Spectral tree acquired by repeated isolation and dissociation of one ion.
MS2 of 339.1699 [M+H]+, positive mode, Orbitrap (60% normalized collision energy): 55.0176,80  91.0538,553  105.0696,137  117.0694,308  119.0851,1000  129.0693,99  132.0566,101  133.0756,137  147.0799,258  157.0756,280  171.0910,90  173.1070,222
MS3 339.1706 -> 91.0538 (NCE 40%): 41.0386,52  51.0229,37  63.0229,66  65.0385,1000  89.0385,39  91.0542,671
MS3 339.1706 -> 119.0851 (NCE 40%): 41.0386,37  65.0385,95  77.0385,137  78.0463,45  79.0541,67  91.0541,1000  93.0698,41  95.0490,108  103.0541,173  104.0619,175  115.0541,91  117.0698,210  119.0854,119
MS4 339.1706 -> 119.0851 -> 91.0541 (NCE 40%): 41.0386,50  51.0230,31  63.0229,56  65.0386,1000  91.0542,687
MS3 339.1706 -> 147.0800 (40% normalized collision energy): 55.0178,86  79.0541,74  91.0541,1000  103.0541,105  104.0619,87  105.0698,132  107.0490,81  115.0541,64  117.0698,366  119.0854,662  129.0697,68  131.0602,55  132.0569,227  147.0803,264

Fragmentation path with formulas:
C20H23N2O3+ -(C13H16N2O3)-> C7H7+
C20H23N2O3+ -(C11H12N2O3)-> C9H11+ -(C2H4)-> C7H7+
C20H23N2O3+ -(C10H12N2O2)-> C10H11O+
What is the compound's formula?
C20H22N2O3
What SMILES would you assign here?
CC(=O)OC(COc1cccc(C)c1)Cn1c(C)nc2ccccc21
